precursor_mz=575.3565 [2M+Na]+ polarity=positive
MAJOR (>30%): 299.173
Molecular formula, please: C16H24N2O2
Precursor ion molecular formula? C32H48N4NaO4+
Fragment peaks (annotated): 299.173 C16H24N2NaO2+
Instrument: Bruker timsTOF Pro 2
Which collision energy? stepped 20/40/60 eV
CCS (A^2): 239.9
